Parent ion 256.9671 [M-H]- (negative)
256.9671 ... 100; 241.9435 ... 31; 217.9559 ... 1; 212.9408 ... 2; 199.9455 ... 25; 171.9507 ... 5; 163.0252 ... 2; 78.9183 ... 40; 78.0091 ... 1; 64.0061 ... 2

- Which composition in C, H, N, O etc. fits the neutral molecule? C7H7BrN4O2
- Annotation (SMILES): Cn1c(=O)c2[nH]c(Br)nc2n(C)c1=O
- Which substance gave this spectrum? 8-Bromotheophylline
- Instrument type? Orbitrap ID-X
- Energy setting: NCE 20/45/60 merged
